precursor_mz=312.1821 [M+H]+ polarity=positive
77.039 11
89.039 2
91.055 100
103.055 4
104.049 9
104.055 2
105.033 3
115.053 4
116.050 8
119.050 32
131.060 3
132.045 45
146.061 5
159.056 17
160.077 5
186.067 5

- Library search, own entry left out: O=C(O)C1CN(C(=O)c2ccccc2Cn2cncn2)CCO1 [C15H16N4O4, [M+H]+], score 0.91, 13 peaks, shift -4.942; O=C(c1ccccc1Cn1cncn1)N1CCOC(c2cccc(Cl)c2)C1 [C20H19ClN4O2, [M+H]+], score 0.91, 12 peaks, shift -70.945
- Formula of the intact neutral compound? C17H21N5O
- Determine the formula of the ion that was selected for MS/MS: C17H22N5O+
- Fragment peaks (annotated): 132.045 C8H6NO+; 119.050 C8H7O+; 91.055 C7H7+
- Fingerprint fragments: 105.033 = benzoyl; 91.055 = benzyl/tropylium; 77.039 = phenyl
- Groups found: amide; tertiary amine; benzene ring; piperazine
- Structure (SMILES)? O=C(c1ccccc1Cn1cncn1)N1CCN(C2CC2)CC1
- Instrument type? Bruker timsTOF Pro 2
- Which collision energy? 60 eV
- CCS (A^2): 175.5
